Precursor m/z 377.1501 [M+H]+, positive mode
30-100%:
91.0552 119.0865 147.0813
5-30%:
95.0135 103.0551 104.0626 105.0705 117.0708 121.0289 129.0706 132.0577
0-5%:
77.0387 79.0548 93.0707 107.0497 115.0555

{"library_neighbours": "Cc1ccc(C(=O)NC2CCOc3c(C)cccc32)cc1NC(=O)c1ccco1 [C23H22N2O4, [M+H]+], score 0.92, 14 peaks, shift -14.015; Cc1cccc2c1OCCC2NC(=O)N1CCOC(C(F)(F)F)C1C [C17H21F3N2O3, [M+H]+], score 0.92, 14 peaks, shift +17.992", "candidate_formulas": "C22H20N2O4 (+1.4 ppm), C19H27ClF2OS (-2.9 ppm), C12H21FN8O3S (-3.5 ppm), C14H24F4N2O3S (-4.1 ppm), C17H18F2N6O2 (-8.3 ppm); 114 CHNOPSFCl formulas within 10 ppm", "formula": "C22H20N2O4", "smiles": "Cc1cccc2c1OCCC2NC(=O)c1ccc(NC(=O)c2ccco2)cc1", "name": "N-(4-{[(4S)-8-methyl-3,4-dihydro-2H-1-benzopyran-4-yl]carbamoyl}phenyl)furan-2-carboxamide", "instrument": "Bruker timsTOF Pro 2", "collision_energy": "60 eV", "ccs": "198.9"}
